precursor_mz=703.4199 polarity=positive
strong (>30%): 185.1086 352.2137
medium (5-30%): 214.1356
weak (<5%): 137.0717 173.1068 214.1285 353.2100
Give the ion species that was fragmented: [2M+H]+
Uncharged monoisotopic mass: 351.2059
State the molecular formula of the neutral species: C20H25N5O
Functional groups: secondary amine; benzene ring; pyrazole
What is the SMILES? Cc1nn(-c2ccccc2)c(C)c1CNCC1CCOC1c1cn[nH]c1
Name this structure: [(3,5-dimethyl-1-phenyl-1H-pyrazol-4-yl)methyl]({[(2S,3R)-2-(1H-pyrazol-4-yl)oxolan-3-yl]methyl})amine
Instrument: Bruker timsTOF Pro 2
Collision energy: 40 eV
CCS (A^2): 263.8
